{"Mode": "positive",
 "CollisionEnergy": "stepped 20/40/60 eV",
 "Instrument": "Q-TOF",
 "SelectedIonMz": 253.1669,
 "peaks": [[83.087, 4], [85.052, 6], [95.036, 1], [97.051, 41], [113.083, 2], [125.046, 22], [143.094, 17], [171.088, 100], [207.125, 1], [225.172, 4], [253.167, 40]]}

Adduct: [M+H]+
Formula: C12H20N4O2
Fragments: 171.088 C6H11N4O2+; 143.094 C5H11N4O+; 125.046 C4H5N4O+; 97.051 C3H5N4+; 85.052 C2H5N4+
Groups: amide
Smiles: C1CCCC(n2cnc(NC(=O)COCC)n2)C1
